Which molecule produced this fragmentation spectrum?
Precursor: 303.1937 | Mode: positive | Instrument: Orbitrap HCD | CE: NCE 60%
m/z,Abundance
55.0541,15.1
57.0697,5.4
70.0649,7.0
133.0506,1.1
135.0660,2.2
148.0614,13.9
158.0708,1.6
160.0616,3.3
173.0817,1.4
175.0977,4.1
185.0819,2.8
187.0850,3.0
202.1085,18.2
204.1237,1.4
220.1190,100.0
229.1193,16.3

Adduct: [M+H]+
Neutral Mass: 302.1855
Precursor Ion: C15H23N6O+
Fragments: 229.1193 C11H13N6+, 220.1190 C10H14N5O+, 202.1085 C10H12N5+, 148.0614 C6H6N5+, 55.0541 C4H7+
Diagnostic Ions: 70.0649 = pyrrolinium (proline/pyrrolidine immonium), 57.0697 = butyl cation
Formula: C15H22N6O
Rdbe: 8
Groups: amide; aniline nitrogen; pyrrolidine; pyrazole; pyrimidine
Smiles: CC(C)CNC(=O)c1nc(N2CCCC2)c2cnn(C)c2n1
